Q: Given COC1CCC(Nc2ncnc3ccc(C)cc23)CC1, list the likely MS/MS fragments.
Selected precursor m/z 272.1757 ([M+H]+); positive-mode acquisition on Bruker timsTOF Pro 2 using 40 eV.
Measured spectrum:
79.0551; 3 [C6H7+] | 81.0708; 8 [C6H9+] | 116.0501; 3 | 143.0610; 31 [C9H7N2+] | 160.0877; 100 [C9H10N3+]
